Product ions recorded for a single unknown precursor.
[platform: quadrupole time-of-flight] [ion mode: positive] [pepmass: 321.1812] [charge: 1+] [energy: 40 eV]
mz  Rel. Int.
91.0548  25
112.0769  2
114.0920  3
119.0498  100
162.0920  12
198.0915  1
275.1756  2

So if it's [M+H]+, the molecule itself is 321.1812 - 1.0073 = 320.1739 Da.
Mass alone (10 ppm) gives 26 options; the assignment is C17H24N2O4, error +1.0 ppm, RDBE 7.
Product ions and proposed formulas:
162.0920 C10H12NO+, loss of C7H13NO3
119.0498 C8H7O+, loss of C9H18N2O3
91.0548 C7H7+, loss of C10H18N2O4; benzyl/tropylium
Annotated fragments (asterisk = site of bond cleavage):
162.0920 *Cc1cccc(C(=O)N(C)C)c1
119.0498 *Cc1cccc(C(*)=O)c1
91.0548 *Cc1cccc(*)c1
Answer: C17H24N2O4, COCC1(C(=O)O)CCCN1Cc1cccc(C(=O)N(C)C)c1
